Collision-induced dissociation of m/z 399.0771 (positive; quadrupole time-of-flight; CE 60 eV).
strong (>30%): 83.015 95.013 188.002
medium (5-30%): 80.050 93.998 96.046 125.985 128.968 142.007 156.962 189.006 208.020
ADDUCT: [M+H]+
FORMULA: C17H19ClN2O5S
SMILES: CNS(=O)(=O)c1cc(C(=O)Nc2cc(Cl)ccc2OCC2CCC2)co1
